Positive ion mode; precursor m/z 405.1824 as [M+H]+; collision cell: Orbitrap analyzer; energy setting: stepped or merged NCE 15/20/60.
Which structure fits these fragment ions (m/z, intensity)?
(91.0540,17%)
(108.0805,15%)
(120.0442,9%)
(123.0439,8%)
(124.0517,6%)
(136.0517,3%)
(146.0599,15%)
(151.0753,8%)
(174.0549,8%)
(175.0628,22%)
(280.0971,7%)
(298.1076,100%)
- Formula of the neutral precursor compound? C24H24N2O4
- Can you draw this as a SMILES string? c1ccc(C(=O)NCc2ccccc2)c(NC(=O)C(C)Oc2ccc(OC)cc2)c1
